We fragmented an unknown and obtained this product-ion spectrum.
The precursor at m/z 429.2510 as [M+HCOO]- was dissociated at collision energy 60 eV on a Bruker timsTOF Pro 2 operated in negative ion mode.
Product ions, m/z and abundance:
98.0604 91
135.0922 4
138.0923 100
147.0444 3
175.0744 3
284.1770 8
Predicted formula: C22H32N4O2. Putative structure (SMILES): Cn1cncc1C1CN(C(=O)C(C2CC2)C2CC2)CC1CNC(=O)C1(C)CC1.
